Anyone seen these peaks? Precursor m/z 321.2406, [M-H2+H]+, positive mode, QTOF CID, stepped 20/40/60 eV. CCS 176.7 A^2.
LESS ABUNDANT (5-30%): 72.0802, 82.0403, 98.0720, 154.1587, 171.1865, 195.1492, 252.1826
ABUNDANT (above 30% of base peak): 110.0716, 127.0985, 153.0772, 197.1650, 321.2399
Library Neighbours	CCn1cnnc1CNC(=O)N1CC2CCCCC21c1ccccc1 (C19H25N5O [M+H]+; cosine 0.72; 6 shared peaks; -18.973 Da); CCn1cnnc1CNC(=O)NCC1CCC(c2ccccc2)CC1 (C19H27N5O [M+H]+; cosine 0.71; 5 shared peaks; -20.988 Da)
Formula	C16H30N6O
Smiles	CCn1cnnc1CNC(=O)NCC(CC(C)C)N1CCCC1
